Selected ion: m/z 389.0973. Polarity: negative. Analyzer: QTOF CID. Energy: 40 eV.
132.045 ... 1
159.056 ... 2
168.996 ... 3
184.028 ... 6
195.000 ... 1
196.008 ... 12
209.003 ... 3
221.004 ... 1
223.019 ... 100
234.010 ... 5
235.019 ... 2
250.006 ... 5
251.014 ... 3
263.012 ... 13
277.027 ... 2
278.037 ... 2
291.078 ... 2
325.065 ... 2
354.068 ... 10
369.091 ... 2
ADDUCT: [M-H]-
NEUTRAL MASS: 390.1050
FORMULA: C19H19FN2O4S
FRAGMENTS: 354.068 C18H14N2O4S-, 263.012 C11H7N2O4S-, 250.006 C10H6N2O4S-, 234.010 C10H6N2O3S-
NAME: 5-(1-fluoro-2-phenylethyl)-3-[(4-methanesulfonyl-3-methoxyphenyl)methyl]-1,2,4-oxadiazole
SMILES: COc1cc(Cc2noc(C(F)Cc3ccccc3)n2)ccc1S(C)(=O)=O
